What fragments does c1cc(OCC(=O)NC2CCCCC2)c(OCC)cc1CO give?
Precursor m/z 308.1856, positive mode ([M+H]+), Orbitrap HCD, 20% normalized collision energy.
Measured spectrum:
60.044: 4 [C2H6NO+]
83.085: 2 [C6H11+]
98.096: 3 [C6H12N+]
112.112: 3 [C7H14N+]
122.060: 5 [C7H8NO+]
123.044: 4 [C7H7O2+]
137.059: 6 [C8H9O2+]
140.107: 25 [C8H14NO+]
151.075: 22 [C9H11O2+]
163.039: 2 [C9H7O3+]
168.078: 3 [C9H12O3+]
181.086: 61 [C10H13O3+]
191.070: 6 [C11H11O3+]
196.097: 16 [C10H14NO3+]
208.097: 61 [C11H14NO3+]
226.107: 32 [C11H16NO4+]
278.175: 12 [C16H24NO3+]
290.175: 64 [C17H24NO3+]
308.185: 100 [C17H26NO4+]
